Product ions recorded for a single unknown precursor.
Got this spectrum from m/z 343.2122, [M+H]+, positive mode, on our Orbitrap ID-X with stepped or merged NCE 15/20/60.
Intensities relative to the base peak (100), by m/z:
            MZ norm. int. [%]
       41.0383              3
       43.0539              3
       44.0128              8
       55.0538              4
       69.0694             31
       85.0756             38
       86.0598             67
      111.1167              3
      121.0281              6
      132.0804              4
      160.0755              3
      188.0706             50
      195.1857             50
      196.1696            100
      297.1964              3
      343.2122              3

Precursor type [M+H]+; M(neutral) = 343.2122 - 1.0073 = 342.2049 Da.
A 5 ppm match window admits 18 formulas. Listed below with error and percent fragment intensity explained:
C9H24F2N10O2 -0.7 ppm, 57%
C14H26F4N4O +1.9 ppm, 82%
C19H26N4O2 -1.9 ppm, 100%
C12H23FN10O +2.6 ppm, 84%
Selected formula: C19H26N4O2 (error -1.9 ppm, RDBE 9).
Main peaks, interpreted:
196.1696 C12H22NO+, loss of C7H5N3O
132.0804 C9H10N+, loss of C10H17N3O2
86.0598 C4H8NO+, loss of C15H19N3O
69.0694 C5H9+, loss of C14H18N4O2
55.0538 C4H7+, loss of C15H20N4O2
44.0128 CH2NO+, loss of C18H25N3O
Which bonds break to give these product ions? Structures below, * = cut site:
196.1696 *CCCC(=O)NC1CCCC(C)C1C
86.0598 *CCCC(=O)N*
Correct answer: CC1CCCC(NC(=O)CCCn2nnc3ccccc3c2=O)C1C with formula C19H26N4O2
